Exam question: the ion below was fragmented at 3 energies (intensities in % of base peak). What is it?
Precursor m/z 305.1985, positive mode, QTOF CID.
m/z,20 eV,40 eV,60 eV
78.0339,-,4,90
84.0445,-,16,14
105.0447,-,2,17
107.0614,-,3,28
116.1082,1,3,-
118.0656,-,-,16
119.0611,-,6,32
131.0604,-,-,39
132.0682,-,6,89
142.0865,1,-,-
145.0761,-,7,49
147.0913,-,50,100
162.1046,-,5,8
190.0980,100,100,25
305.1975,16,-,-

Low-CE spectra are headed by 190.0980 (C10H12N3O+); high-CE spectra are headed by 147.0913 (C9H11N2+).
1. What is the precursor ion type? [M+H]+
2. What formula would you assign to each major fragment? 190.0980 C10H12N3O+; 147.0913 C9H11N2+; 145.0761 C9H9N2+; 132.0682 C8H8N2+; 131.0604 C8H7N2+; 119.0611 C7H7N2+; 118.0656 C8H8N+; 107.0614 C6H7N2+
3. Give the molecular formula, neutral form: C16H24N4O2
4. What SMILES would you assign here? CC1CN(C(=O)NC2CCN(c3ccccn3)C2)C(C)CO1
